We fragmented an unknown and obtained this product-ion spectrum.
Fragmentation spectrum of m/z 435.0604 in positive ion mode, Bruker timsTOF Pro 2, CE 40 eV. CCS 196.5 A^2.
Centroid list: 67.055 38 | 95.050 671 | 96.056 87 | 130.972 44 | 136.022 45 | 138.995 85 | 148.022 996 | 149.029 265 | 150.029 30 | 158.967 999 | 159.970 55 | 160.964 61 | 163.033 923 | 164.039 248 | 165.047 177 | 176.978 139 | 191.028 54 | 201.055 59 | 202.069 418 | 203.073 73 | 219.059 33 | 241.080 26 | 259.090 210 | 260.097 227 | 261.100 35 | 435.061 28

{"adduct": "[M+H]+", "formula": "C20H19ClN2O3S2", "smiles": "O=C(NCc1nc2ccccc2s1)C1(S(=O)(=O)c2ccc(Cl)cc2)CCCC1"}
